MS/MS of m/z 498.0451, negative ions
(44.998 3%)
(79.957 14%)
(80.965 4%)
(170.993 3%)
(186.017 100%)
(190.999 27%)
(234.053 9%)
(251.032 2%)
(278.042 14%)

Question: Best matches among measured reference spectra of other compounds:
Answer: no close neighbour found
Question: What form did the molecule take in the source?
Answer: [M+HCOO]-
Question: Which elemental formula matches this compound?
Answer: C18H13F6NO4S
Question: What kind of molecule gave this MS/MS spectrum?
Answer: Benzene and substituted derivatives / Diphenylethers
Question: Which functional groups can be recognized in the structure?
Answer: nitrile; benzene ring; trifluoromethyl
Question: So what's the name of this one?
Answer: BAY 59-3074
Question: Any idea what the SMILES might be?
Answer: N#Cc1c(Oc2cccc(OS(=O)(=O)CCCC(F)(F)F)c2)cccc1C(F)(F)F
Question: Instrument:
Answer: Orbitrap ID-X
Question: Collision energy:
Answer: NCE 60%
